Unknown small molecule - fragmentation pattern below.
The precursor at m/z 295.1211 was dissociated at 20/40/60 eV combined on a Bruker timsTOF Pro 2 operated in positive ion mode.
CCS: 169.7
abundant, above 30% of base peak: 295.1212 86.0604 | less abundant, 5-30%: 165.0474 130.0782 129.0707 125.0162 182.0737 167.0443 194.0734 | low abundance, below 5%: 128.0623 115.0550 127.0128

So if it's [M+H]+, the molecule itself is 295.1211 - 1.0073 = 294.1138 Da.
Searched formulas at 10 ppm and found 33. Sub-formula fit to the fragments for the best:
C15H19ClN2O2 +1.1 ppm, 93%
C14H19N2O3P +1.7 ppm, 93%
C13H15FN4O3 +3.4 ppm, 93%
C8H13F3N8O -8.9 ppm, 87%
Coverage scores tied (C15H19ClN2O2, C14H19N2O3P); formula set to C15H19ClN2O2 (+1.1 ppm, RDBE 7).
So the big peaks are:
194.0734 C11H13ClN+, loss of C4H7NO2
182.0737 C10H13ClN+, loss of C5H7NO2
165.0474 C10H10Cl+, loss of C5H10N2O2
130.0782 C10H10+, loss of C5H10ClN2O2
129.0707 C10H9+, loss of C5H11ClN2O2
125.0162 C7H6Cl+, loss of C8H14N2O2; chlorobenzyl
86.0604 C4H8NO+, loss of C11H12ClNO
The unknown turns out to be 2-[2-(4-chlorophenyl)pyrrolidine-1-carbonyl]morpholine; its formula is C15H19ClN2O2 and its SMILES is O=C(C1CNCCO1)N1CCCC1c1ccc(Cl)cc1.
